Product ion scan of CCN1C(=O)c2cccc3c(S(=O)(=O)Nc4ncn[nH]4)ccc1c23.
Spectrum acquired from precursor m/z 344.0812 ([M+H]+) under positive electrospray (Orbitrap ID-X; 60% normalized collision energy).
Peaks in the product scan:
214.086 40
213.042 14
212.071 100
200.071 5
196.076 60 C13H10NO+
184.039 86
182.060 11 C12H8NO+
181.052 99 C12H7NO+
